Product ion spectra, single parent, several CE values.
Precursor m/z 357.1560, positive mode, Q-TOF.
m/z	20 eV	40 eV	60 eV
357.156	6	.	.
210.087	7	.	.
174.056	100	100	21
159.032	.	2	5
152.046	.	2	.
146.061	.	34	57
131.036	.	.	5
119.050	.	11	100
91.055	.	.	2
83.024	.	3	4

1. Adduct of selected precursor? [M+H]+
2. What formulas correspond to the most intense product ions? 174.056 C10H8NO2+; 146.061 C9H8NO+
3. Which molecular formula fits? C18H20N4O4
4. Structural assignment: COc1ccc2[nH]c(C(=O)N3CC(C)OC(c4nc(C)no4)C3)cc2c1
5. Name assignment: 5-methoxy-2-[(2R,6R)-2-methyl-6-(3-methyl-1,2,4-oxadiazol-5-yl)morpholine-4-carbonyl]-1H-indole
